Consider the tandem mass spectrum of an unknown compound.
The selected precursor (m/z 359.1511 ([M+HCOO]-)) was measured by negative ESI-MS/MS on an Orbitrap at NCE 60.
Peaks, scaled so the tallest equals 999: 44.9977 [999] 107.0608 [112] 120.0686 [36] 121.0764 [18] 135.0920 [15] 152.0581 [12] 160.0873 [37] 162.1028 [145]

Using [M+HCOO]-, the arithmetic 359.1511 - 44.9982 gives 314.1529 Da for M.
Of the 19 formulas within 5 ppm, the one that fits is C17H19FN4O (-4.4 ppm, RDBE 10).
Fragment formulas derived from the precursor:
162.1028 C9H12N3-, loss of C9H8FNO3
160.0873 C9H10N3-, loss of C9H10FNO3
120.0686 C7H8N2-, loss of C11H12FN2O3
107.0608 C6H7N2-, loss of C12H13FN2O3
Substructure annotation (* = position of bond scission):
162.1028 *N1CCn2nc(C3CC3)cc2C1
160.0873 *N1CCn2nc(C3CC3)cc2C1
107.0608 *c1cc(C2CC2)nn1*
Record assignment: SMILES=O=C(NCc1ccc(F)cc1)N1CCn2nc(C3CC3)cc2C1; formula=C17H19FN4O
